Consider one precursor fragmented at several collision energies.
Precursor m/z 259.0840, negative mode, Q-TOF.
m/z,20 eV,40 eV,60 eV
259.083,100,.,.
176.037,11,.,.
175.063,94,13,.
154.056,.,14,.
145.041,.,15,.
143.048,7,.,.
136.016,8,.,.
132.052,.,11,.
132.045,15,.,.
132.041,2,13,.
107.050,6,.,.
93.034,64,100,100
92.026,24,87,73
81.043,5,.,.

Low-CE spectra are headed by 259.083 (C12H11N4O3-); high-CE spectra are headed by 93.034 (C6H5O-).
- Precursor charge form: [M-H]-
- Label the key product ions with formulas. 175.063 C8H7N4O-; 93.034 C6H5O-; 92.026 C4H2N3-
- What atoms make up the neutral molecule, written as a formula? C12H12N4O3
- SMILES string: O=C(O)c1cccc(OCc2nnnn2C2CC2)c1
